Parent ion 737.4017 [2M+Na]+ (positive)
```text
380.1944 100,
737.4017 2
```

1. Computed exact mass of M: 357.2052
2. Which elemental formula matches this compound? C20H27N3O3
3. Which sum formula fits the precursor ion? C40H54N6NaO6+
4. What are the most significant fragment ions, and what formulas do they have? 380.1944 C20H27N3NaO3+
5. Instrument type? Bruker timsTOF Pro 2
6. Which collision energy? 20/40/60 eV combined
7. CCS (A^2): 265.1
